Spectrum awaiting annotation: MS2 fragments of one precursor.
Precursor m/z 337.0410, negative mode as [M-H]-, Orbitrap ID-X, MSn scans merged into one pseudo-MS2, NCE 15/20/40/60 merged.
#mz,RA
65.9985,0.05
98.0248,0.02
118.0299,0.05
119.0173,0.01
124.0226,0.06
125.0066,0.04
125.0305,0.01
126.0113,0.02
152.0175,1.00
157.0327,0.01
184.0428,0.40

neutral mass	338.0492
fragments	152.0175 C7H6NOS-; 125.0066 C6H5OS-; 124.0226 C6H6NS-; 118.0299 C7H4NO-
formula	C15H15ClN2O3S
smiles	COC(=O)c1c(NC(=O)Nc2cccc(Cl)c2)sc(C)c1C
